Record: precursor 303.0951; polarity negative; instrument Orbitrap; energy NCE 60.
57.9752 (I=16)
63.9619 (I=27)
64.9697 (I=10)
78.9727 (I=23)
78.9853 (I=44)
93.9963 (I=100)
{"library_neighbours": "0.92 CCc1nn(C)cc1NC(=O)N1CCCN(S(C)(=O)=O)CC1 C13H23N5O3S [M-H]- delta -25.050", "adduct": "[M-H]-", "neutral_mass": "304.1028", "candidate_formulas": "C7H16F3N6O2P (-0.2 ppm), C11H20N4O2S2 (-1.3 ppm), C13H18ClF5 (+2.2 ppm), C10H20Cl2F2N4 (-3.1 ppm); 25 CHNOPSFCl formulas within 5 ppm", "formula": "C11H20N4O2S2", "fragments": "93.9963 CH4NO2S-, 78.9853 CH3O2S-, 63.9619 O2S-", "rdbe": "4", "smiles": "CC(C)c1nsc(CN2CCC(NS(C)(=O)=O)C2)n1"}
